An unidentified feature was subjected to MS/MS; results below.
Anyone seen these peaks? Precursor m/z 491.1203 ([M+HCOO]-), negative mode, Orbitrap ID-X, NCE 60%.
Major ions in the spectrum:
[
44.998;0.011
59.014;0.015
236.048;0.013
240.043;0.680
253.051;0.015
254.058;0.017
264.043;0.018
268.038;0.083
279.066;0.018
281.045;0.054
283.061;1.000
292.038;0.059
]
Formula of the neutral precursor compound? C22H22O10
Can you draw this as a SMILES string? c1c(C)cc(O)c2c1C(=O)c1cc(OC)cc(OC3OC(CO)C(O)C(O)C3O)c1C2=O
What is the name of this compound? Rheochrysin
Where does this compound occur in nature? Fallopia multiflora, Dermocybe canaria, Rheum webbianum, Rheum ribes, among others
